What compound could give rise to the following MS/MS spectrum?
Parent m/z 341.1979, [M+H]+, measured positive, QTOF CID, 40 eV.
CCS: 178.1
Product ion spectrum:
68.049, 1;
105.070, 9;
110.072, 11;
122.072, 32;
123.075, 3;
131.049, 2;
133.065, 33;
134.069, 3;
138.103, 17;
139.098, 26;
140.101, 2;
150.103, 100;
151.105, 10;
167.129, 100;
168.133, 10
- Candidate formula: C19H24N4O2
- What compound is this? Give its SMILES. n1(C)c(CNC(=O)CC2CCOc3ccccc32)nnc1C1CCC1
- Compound: N-[(5-cyclobutyl-4-methyl-4H-1,2,4-triazol-3-yl)methyl]-2-(3,4-dihydro-2H-1-benzopyran-4-yl)acetamide
